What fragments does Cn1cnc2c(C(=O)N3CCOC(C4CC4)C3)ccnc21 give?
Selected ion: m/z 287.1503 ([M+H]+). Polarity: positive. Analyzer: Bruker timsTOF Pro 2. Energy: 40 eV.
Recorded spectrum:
Large [>30%]: 132.0564 [C7H6N3+], 160.0517 [C8H6N3O+]. Medium [5-30%]: 159.0671 [C8H7N4+], 150.0669, 203.0930 [C10H11N4O+]. Small [<5%]: 105.0457, 178.0617, 91.0290.
